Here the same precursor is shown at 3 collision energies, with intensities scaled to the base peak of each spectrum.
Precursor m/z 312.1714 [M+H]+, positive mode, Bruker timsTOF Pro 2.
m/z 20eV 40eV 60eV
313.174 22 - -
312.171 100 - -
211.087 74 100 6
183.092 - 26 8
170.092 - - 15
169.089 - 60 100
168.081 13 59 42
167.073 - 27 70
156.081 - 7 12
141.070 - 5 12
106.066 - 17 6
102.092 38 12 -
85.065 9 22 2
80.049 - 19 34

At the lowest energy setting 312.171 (C18H22N3O2+) is the base peak; at the highest, 169.089 (C12H11N+) is.
- What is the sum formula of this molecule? C18H21N3O2
- Structure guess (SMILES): c1cccc(C(NC(=O)NCC2CCCO2)c2ccncc2)c1
